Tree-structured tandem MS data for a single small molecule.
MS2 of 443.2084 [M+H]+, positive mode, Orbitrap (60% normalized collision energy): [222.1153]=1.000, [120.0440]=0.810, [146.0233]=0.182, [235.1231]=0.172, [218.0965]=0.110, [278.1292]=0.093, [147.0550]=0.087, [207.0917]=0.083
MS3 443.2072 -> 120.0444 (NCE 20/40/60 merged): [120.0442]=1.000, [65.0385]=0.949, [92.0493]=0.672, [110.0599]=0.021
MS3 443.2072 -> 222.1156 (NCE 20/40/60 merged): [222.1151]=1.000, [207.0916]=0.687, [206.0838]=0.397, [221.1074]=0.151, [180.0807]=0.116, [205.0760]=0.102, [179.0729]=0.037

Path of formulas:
C26H27N4O3+ -(C19H21N3O2)-> C7H6NO+
C26H27N4O3+ -(C11H13N2O3)-> C15H14N2+
{"formula": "C26H26N4O3", "smiles": "CCOC(=O)c1ccccc1NC(=O)NCC(c1cccnc1)c1cn(C)c2ccccc12", "name": "ETHYL 2-({[2-(1-METHYL-1H-INDOL-3-YL)-2-(PYRIDIN-3-YL)ETHYL]CARBAMOYL}AMINO)BENZOATE"}
